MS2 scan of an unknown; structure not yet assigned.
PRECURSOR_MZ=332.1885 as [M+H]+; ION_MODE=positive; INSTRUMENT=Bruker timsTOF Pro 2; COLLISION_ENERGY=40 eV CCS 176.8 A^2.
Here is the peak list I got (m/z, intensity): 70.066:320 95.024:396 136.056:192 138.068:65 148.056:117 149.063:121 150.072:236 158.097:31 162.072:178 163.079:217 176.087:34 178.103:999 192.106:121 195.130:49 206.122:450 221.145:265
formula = C17H22FN5O
name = N-{1-[5-fluoro-2-(4-methylpiperazin-1-yl)phenyl]ethyl}-1H-pyrazole-3-carboxamide
smiles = CC(NC(=O)c1cc[nH]n1)c1cc(F)ccc1N1CCN(C)CC1
